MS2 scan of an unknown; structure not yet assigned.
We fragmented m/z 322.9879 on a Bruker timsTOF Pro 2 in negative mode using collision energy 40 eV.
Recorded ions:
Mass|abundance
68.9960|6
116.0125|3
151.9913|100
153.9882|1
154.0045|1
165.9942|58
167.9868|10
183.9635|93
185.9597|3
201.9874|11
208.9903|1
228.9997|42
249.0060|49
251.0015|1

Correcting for [M-H]-, the parent compound comes out at 322.9879 + 1.0073 = 323.9952 Da.
formula_candidates=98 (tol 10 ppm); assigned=C11H8ClF3N2O2S; error=+1.4 ppm; rdbe=7
Subformula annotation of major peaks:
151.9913 C7H3ClNO-, loss of C4H4F3NOS
68.9960 CF3-, loss of C10H7ClN2O2S
Which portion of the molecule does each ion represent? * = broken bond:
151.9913 *c1nc2cc(Cl)ccc2o1
68.9960 *C(F)(F)F
Answer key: 2-[(5-chloro-1,3-benzoxazol-2-yl)sulfanyl]-N-(2,2,2-trifluoroethyl)acetamide (C11H8ClF3N2O2S); SMILES O=C(CSc1nc2cc(Cl)ccc2o1)NCC(F)(F)F
